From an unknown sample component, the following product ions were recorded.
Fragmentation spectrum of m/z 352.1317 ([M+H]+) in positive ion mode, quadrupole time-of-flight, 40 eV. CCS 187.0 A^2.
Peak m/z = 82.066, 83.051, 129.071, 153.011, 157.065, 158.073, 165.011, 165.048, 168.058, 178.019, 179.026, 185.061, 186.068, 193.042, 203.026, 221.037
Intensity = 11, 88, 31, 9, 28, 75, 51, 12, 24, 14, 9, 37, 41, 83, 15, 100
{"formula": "C18H22ClNO4", "smiles": "COC1(CNC(=O)C2CC23CCOc2ccc(Cl)cc23)CCOC1"}
